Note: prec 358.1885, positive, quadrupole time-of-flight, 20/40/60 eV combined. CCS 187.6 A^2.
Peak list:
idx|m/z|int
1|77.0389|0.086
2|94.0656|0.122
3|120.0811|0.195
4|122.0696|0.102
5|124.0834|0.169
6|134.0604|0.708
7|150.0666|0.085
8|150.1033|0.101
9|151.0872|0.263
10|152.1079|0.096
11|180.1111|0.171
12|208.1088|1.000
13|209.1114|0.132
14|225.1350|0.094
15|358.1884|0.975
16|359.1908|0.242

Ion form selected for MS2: [M+H]+. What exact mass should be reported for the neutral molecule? 357.1801. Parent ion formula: C18H24N5O3+. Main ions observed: 151.0872 C8H11N2O+; 150.1033 C8H12N3+; 150.0666 C7H8N3O+; 77.0389 C6H5+. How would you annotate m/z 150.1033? C8H12N3+. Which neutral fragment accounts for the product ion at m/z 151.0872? C10H13N3O2. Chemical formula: C18H23N5O3. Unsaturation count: 10. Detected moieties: methoxy; furan. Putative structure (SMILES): c1cc(C(C)C)c(-c2noc(C3CCc4nnn(CCOC)c4C3)n2)o1.
